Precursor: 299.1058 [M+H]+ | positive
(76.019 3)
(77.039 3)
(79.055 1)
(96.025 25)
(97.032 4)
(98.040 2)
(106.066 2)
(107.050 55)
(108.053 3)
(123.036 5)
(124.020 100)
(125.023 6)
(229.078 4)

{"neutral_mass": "298.0978", "candidate_formulas": "C12H20ClFO5 (+0.7 ppm), C14H11FN6O (+2.3 ppm), C9H17F2N4O3P (-7.1 ppm), C11H15FN6OS (-9.0 ppm); 46 CHNOPSFCl formulas within 10 ppm", "formula": "C14H11FN6O", "fragments": "229.078 C13H10FN2O+; 124.020 C6H3FNO+; 123.036 C6H4FN2+; 96.025 C5H3FN+", "groups": "amide, benzene ring, pyridine, aryl fluoride", "smiles": "O=C(Nc1ccc(Cc2nnn[nH]2)cc1)c1ccncc1F", "instrument": "Bruker timsTOF Pro 2", "collision_energy": "40 eV", "ccs": "161.8"}
